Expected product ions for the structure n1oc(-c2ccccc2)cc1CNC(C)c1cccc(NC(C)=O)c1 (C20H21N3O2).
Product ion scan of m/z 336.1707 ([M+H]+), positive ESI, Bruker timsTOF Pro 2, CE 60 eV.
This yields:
144.0804, Intensität 0.02 = C10H10N+
130.0652, Intensität 0.02 = C9H8N+
120.0810, Intensität 1.00 = C8H10N+
119.0732, Intensität 0.08 = C8H9N+
118.0651, Intensität 0.10 = C8H8N+
105.0337, Intensität 0.07 = C7H5O+
103.0542, Intensität 0.30 = C8H7+
94.0657, Intensität 0.05 = C6H8N+
93.0702, Intensität 0.07
93.0576, Intensität 0.10 = C6H7N+
91.0548, Intensität 0.07 = C7H7+
79.0545, Intensität 0.02 = C6H7+
77.0391, Intensität 0.17 = C6H5+
Ion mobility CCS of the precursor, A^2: 188.9
